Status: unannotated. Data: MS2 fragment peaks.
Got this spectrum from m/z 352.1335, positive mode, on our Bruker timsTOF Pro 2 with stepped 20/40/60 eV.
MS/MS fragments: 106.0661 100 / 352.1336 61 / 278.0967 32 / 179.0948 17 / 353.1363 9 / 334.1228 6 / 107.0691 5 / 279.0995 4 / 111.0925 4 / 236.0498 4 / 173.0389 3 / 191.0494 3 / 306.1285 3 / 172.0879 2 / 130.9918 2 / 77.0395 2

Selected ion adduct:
[M+H]+
What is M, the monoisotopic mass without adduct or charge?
351.1253
Give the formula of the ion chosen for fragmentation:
C16H22N3O4S+
Key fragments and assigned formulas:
334.1228 C16H20N3O3S+, 278.0967 C13H16N3O2S+, 236.0498 C10H10N3O2S+, 179.0948 C10H13NO2+, 111.0925 C6H11N2+, 106.0661 C7H8N+
Fragment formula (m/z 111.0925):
C6H11N2+
Characteristic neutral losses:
H2O (water) to 334.1228, C3H6O2 (C3H6O2 (methyl acetate or propionic acid)) to 278.0967
MolecularFormula:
C16H21N3O4S
What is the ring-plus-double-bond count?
8
Which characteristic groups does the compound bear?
carboxylic acid, aniline nitrogen, sulfonamide, benzene ring, imidazole
Report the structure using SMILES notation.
CC(Cc1ccc(NS(=O)(=O)c2cn(C(C)C)cn2)cc1)C(=O)O
